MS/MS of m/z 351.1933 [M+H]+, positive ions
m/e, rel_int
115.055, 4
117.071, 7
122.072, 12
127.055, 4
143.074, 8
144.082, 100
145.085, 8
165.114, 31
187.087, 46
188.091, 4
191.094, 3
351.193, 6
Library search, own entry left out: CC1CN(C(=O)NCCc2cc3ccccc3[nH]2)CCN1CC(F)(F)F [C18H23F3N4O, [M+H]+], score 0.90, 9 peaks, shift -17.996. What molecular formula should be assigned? C19H22N6O. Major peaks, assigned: 187.087 C11H11N2O+, 165.114 C8H13N4+, 144.082 C10H10N+. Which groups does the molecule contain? urea; benzene ring; indole; piperazine. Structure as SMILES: O=C(NCCc1cc2ccccc2[nH]1)N1CCN(c2cnccn2)CC1. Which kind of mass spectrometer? Bruker timsTOF Pro 2. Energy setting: 20/40/60 eV combined. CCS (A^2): 181.2.
